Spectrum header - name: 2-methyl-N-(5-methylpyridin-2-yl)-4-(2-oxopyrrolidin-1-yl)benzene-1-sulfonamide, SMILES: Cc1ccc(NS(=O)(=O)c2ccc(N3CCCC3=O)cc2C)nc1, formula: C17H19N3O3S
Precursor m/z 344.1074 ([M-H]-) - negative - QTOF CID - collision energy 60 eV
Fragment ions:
>30%: 105.0460 [C6H5N2-], 107.0618 [C6H7N2-], 192.0490 [C10H10NOS-], 220.0440 [C11H10NO2S-]
5-30%: 123.0139, 150.0016 [C7H4NOS-], 151.0088 [C7H5NOS-], 164.0179 [C8H6NOS-], 176.0702
<5%: 106.0534 [C6H6N2-], 121.0528, 199.0869
Collision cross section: 187.9
